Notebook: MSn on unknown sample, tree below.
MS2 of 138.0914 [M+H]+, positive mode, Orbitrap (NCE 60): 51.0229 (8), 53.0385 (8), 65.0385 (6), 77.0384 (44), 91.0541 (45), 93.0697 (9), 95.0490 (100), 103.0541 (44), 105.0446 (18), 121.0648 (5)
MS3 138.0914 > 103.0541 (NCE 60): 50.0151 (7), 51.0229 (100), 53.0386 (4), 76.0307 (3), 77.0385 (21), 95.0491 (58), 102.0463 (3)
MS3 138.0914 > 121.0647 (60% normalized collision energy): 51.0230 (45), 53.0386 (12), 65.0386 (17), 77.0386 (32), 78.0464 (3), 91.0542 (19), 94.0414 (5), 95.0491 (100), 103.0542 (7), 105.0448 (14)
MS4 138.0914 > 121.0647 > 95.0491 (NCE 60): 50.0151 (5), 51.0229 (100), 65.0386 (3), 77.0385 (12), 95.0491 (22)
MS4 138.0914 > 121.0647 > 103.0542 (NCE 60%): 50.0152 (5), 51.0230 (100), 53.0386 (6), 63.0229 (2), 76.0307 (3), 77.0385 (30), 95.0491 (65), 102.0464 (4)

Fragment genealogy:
C8H12NO+ -(H5NO)-> C8H7+
C8H12NO+ -(H3N)-> C8H9O+ -(C2H2)-> C6H7O+
C8H12NO+ -(H3N)-> C8H9O+ -(H2O)-> C8H7+
Formula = C8H11NO
Name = m-Tyramine
Smiles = NCCc1cccc(O)c1
